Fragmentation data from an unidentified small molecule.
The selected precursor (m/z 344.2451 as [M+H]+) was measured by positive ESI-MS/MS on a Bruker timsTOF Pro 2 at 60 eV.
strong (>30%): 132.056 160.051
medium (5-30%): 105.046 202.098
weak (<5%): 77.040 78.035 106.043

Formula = C19H29N5O
Smiles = n1cc2cc(C(=O)N3CCN(C(C)(C)C)CC3)c(C)nc2n1C(C)C
